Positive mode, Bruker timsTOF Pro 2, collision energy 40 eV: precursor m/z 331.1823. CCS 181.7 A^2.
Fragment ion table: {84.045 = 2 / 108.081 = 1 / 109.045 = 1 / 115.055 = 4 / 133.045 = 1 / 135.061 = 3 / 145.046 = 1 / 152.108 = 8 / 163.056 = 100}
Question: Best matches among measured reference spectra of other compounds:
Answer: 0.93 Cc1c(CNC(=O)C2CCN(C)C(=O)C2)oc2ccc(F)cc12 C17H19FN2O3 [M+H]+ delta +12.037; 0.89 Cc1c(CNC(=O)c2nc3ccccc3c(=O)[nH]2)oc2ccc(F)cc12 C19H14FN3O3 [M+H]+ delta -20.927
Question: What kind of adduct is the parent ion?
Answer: [M+H]+
Question: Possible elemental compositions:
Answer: C11H25ClF2N6O (+1.2 ppm), C19H23FN2O2 (+2.0 ppm), C13H28ClFN2O4 (+8.7 ppm), C10H27ClN6O4 (-9.7 ppm); 37 CHNOPSFCl formulas within 10 ppm
Question: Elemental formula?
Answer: C19H23FN2O2
Question: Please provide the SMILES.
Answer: Cc1c(CNC(=O)C2CC2C2CCNCC2)oc2ccc(F)cc12
